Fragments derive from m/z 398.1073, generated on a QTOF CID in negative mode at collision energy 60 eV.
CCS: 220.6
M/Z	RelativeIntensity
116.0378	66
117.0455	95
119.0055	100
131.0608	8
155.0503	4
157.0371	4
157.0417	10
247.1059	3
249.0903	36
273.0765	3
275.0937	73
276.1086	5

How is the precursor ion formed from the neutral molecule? [M-H]-. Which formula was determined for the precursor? C19H14F2N5O3-. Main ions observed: 275.0937 C16H11N4O-; 273.0765 C16H9N4O-; 131.0608 C8H7N2-; 119.0055 C3HF2N2O-; 117.0455 C7H5N2-. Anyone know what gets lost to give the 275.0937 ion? C3H3F2NO2. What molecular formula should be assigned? C19H15F2N5O3. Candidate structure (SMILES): O=C(N)N1CCc2ccc(NC(=O)c3ccc(-c4noc(C(F)F)n4)cc3)cc21.
